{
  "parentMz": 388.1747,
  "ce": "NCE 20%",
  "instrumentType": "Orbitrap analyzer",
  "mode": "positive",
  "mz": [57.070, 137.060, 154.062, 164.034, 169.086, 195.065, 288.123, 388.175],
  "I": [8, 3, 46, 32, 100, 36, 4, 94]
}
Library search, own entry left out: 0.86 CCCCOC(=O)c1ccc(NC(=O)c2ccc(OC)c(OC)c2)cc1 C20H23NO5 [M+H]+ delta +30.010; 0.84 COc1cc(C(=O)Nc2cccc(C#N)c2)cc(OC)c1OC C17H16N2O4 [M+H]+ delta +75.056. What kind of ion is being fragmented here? [M+H]+. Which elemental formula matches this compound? C21H25NO6. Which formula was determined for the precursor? C21H26NO6+. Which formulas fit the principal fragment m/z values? 195.065 C10H11O4+; 169.086 C9H13O3+; 164.034 C8H6NO3+; 154.062 C8H10O3+; 57.070 C4H9+. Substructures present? ester; amide; methoxy; benzene ring. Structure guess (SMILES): COc1cc(C(=O)Nc2ccc(C(=O)OCC(C)C)cc2)cc(OC)c1OC. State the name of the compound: Isobutyl 4-(3,4,5-trimethoxybenzamido)benzoate.
